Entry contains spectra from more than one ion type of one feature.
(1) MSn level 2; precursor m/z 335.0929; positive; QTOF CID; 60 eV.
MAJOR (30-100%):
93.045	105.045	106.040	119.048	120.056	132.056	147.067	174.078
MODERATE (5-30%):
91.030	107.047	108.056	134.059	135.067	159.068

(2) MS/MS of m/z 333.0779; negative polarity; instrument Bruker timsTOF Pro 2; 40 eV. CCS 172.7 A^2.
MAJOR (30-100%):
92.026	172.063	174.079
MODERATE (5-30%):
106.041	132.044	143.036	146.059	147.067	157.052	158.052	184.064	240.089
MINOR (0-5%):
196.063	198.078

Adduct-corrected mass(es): 334.0856 from 335.0929 as [M+H]+; 334.0852 from 333.0779 as [M-H]-.
{"formula": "C13H14N6O3S", "fragments": "from the [M+H]+ precursor, 174.078 C8H8N5+, 159.068 C8H7N4+, 147.067 C7H7N4+", "smiles": "Cc1noc(C)c1S(=O)(=O)Nc1nccc(-c2cnn(C)c2)n1"}
